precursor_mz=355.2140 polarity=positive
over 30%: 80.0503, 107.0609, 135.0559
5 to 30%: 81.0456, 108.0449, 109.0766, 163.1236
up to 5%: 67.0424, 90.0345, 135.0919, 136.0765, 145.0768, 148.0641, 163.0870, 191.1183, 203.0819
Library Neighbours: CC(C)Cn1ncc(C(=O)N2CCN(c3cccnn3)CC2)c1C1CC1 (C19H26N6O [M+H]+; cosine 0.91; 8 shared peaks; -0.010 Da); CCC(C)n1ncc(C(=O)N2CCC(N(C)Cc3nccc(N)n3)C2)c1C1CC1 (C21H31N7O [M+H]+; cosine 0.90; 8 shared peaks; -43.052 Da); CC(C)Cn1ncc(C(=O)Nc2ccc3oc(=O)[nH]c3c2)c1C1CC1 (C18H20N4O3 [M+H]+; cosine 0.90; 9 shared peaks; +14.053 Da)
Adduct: [M+H]+
Formula: C20H26N4O2
Smiles: CC(C)Cn1ncc(C(=O)Nc2ccc3c(c2)N(C)CCO3)c1C1CC1
Instrument: Bruker timsTOF Pro 2
Collision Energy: 60 eV
